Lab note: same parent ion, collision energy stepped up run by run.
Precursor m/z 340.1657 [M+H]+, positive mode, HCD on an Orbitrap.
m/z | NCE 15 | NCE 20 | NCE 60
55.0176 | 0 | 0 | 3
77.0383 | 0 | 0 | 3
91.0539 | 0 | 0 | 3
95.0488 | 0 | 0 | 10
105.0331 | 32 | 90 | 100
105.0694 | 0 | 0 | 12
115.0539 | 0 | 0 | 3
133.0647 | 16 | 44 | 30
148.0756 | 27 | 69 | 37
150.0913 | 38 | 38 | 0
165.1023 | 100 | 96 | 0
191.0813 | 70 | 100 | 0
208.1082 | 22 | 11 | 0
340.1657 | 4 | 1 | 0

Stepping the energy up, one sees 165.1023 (C9H13N2O+) lose its lead to 105.0331 (C7H5O+).
Q: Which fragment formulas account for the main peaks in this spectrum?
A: 208.1082 C10H14N3O2+; 191.0813 C10H11N2O2+; 165.1023 C9H13N2O+; 150.0913 C9H12NO+; 148.0756 C9H10NO+; 133.0647 C9H9O+; 105.0694 C8H9+; 105.0331 C7H5O+
Q: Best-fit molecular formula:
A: C19H21N3O3
Q: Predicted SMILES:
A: O=C(NCCNC(=O)c1ccccc1)NC1c2ccccc2CC1O
